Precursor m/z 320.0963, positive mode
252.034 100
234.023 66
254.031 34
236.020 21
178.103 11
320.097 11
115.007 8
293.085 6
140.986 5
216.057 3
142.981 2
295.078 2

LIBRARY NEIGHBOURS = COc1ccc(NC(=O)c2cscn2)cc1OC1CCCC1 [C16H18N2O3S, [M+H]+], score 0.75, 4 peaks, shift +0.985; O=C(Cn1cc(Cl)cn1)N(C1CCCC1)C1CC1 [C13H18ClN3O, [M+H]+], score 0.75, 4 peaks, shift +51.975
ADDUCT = [M+H]+
NEUTRAL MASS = 319.0888
FORMULA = C16H15ClFN3O
PRECURSOR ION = C16H16ClFN3O+
FRAGMENTS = 252.034 C11H8ClFN3O+; 234.023 C11H6ClFN3+; 178.103 C11H13FN+; 140.986 C5H2ClN2O+
SMILES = O=C(c1ncncc1Cl)N(c1ccc(F)cc1)C1CCCC1
INSTRUMENT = Bruker timsTOF Pro 2
COLLISION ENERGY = 20 eV
CCS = 167.0
